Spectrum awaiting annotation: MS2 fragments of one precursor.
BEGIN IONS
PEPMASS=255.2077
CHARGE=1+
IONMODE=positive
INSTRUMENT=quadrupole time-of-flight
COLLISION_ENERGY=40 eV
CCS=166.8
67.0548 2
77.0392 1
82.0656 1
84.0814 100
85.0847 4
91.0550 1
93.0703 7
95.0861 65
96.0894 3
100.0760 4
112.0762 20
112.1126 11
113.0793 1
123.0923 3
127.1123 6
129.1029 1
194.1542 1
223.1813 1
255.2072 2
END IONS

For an [M+H]+ ion, the uncharged species has mass 255.2077 - 1.0073 = 254.2004 Da.
Exam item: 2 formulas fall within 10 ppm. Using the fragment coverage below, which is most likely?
C14H26N2O2 +3.9 ppm, 95%
C7H23FN8O +10.0 ppm, 1%
Looks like C14H26N2O2 is the answer: fragments fit, +3.9 ppm, RDBE 3.
How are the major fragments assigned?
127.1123 C8H15O+, loss of C6H12N2O
123.0923 C7H11N2+, loss of C7H16O2
112.1126 C7H14N+, loss of C7H13NO2
112.0762 C6H10NO+, loss of C8H17NO
100.0760 C5H10NO+, loss of C9H17NO
95.0861 C7H11+, loss of C7H16N2O2
93.0703 C7H9+, loss of C7H18N2O2
84.0814 C5H10N+, loss of C9H17NO2; tetrahydropyridinium (piperidine type)
Interpreted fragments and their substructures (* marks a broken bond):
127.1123 *C1CC(C)(OC)C1(C)C
112.1126 *NC1CC(*)(C)C1(C)C
112.0762 *C(=O)C1CCCNC1
95.0861 *C1CC(*)(C)C1(C)C
Assigned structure COC1(C)CC(NC(=O)C2CCCNC2)C1(C)C; molecular formula C14H26N2O2.
